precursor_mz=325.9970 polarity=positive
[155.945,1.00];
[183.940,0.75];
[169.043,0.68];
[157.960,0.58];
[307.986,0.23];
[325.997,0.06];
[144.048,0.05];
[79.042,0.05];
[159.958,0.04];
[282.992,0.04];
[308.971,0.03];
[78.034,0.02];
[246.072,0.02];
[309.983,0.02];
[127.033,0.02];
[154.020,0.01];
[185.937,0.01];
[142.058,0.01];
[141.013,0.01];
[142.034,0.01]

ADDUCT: [M+H]+
FORMULA: C12H12BrN3OS
FRAGMENTS: 307.986 C12H11BrN3S+; 183.940 C6H3BrNO+; 169.043 C7H9N2OS+; 157.960 C5H5BrN+; 155.945 C5H3BrN+
SMILES: CCc1nc(NC(=O)c2cncc(Br)c2)sc1C
NAME: 5-bromo-N-(4-ethyl-5-methyl-1,3-thiazol-2-yl)pyridine-3-carboxamide
INSTRUMENT: Bruker timsTOF Pro 2
COLLISION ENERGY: 40 eV
